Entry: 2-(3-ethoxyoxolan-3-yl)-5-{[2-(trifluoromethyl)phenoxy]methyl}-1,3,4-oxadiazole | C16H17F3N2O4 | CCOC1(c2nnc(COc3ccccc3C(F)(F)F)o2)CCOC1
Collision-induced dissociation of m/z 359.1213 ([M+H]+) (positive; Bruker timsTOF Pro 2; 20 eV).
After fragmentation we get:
strong (>30%): 313.0802 [C14H12F3N2O3+]
medium (5-30%): 124.0636 [C6H8N2O+] 152.0587 285.0851 [C13H12F3N2O2+] 293.0734 [C14H11F2N2O3+]
weak (<5%): 115.0758 [C6H11O2+] 151.0507 [C7H7N2O2+] 265.0789
